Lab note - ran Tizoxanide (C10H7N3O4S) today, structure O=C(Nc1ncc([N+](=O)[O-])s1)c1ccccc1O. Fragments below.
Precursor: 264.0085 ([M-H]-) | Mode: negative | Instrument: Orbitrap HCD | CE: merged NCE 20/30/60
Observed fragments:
**Major (over 30%)** 264.007; 217.007; 189.996; 143.987; 113.989
**Moderate (5 to 30%)** 234.009; 146.024; 133.029; 96.986; 57.975; 45.993
**Minor (up to 5%)** 84.986; 80.001
